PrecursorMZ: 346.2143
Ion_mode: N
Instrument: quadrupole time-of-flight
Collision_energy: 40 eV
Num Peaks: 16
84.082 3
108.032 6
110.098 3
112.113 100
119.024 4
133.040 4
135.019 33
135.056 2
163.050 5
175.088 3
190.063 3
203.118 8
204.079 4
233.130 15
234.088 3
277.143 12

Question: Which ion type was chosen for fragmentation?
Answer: [M-H]-
Question: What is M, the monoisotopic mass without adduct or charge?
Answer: 347.2209
Question: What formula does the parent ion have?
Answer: C19H28N3O3-
Question: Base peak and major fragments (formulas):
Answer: 233.130 C13H17N2O2-; 135.019 C6H3N2O2-; 112.113 C7H14N-
Question: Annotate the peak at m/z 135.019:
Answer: C6H3N2O2-
Question: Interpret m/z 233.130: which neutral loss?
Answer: C6H11NO
Question: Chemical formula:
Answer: C19H29N3O3
Question: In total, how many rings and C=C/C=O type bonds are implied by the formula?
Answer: 7
Question: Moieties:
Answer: urea, pyridine
Question: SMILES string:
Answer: CC(C)C1CN(C(=O)Nc2ccc(OC3CCCC3)nc2)CCCO1
